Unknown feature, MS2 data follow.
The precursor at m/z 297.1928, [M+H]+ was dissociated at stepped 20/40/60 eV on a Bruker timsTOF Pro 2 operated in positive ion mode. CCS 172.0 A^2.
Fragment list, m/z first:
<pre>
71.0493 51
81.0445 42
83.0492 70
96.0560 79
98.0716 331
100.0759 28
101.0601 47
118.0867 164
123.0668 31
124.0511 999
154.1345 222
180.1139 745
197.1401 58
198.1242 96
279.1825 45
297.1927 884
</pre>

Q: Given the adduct [M+H]+, what is the neutral mass? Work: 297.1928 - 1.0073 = 296.1855 Da.
Within 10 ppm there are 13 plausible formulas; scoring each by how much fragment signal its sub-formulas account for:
C14H24N4O3 +2.3 ppm, 100%
C12H29N2O4P -3.3 ppm, 96%
C13H29ClN2O3 -3.9 ppm, 66%
C12H21FN8 -6.1 ppm, 88%
The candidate C14H24N4O3 wins on explained fragment intensity; error +2.3 ppm, RDBE 5.
Explaining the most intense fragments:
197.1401 C9H17N4O+, loss of C5H8O2
180.1139 C9H14N3O+, loss of C5H11NO2
154.1345 C8H16N3+, loss of C6H9NO3
124.0511 C5H6N3O+, loss of C9H19NO2
118.0867 C5H12NO2+, loss of C9H13N3O
98.0716 C4H8N3+, loss of C10H17NO3
96.0560 C4H6N3+, loss of C10H19NO3
83.0492 C5H7O+, loss of C9H18N4O2
71.0493 C4H7O+, loss of C10H18N4O2
Substructures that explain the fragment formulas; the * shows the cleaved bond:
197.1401 *NC(=O)Nc1cc(C)n(C(C)CC)n1
180.1139 *C(=O)Nc1cc(C)n(C(C)CC)n1
154.1345 *Nc1cc(C)n(C(C)CC)n1
124.0511 *C(=O)Nc1cc(C)n(*)n1
This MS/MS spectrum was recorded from CCC(C)n1nc(NC(=O)NC2(CO)CCOC2)cc1C, which has the formula C14H24N4O3.
